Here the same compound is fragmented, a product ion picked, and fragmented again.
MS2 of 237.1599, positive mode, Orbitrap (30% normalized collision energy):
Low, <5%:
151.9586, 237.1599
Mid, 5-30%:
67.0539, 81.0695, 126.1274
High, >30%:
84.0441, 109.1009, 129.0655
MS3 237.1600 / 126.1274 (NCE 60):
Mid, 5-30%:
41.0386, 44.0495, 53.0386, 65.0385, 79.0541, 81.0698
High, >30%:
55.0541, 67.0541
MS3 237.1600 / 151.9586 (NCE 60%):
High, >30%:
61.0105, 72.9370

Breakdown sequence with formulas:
C13H21N2O2+, minus C5H5NO2 gives C8H16N+
What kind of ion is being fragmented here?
[M+H-H2O]+
MolecularFormula:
C13H22N2O3
Structural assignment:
CC1CCCC(O)(CNC(=O)C2CCC(=O)N2)C1
